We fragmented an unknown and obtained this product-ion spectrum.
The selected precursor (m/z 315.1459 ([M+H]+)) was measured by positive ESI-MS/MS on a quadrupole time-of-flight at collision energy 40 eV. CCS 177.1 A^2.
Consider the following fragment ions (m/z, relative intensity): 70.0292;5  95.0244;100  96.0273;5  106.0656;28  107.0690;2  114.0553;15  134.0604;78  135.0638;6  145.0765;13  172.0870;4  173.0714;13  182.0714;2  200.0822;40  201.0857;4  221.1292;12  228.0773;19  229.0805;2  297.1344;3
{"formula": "C16H18N4O3", "smiles": "Cc1ccc(NC(=O)c2cnc[nH]2)cc1C(=O)N1CCOCC1", "name": "N-[4-methyl-3-(morpholine-4-carbonyl)phenyl]-1H-imidazole-5-carboxamide"}
